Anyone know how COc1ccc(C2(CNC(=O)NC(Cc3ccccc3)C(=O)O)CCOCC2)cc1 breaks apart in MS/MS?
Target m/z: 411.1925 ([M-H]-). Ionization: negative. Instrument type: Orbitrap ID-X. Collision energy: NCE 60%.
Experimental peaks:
MZ 72.0082 INT 35
MZ 91.0543 INT 5
MZ 147.0437 INT 100
MZ 164.0700 INT 49
